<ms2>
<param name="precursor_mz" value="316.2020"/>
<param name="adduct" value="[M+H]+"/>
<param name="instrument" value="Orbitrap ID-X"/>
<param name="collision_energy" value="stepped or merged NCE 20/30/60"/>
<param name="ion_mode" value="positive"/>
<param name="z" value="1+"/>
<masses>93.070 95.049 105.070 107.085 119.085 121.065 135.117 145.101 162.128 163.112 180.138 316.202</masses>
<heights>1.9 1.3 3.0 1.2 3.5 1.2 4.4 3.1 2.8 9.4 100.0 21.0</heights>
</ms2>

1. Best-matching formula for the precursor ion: C18H26N3O2+
2. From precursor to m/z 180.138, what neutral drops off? C7H8N2O
3. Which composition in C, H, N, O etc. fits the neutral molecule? C18H25N3O2
4. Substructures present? amide, alcohol, primary amine, nitrile, piperidine, pyrrolidine
5. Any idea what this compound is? Saxagliptin
6. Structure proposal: N#CC1CC2CC2N1C(=O)C(N)C12CC3CC(CC(O)(C3)C1)C2
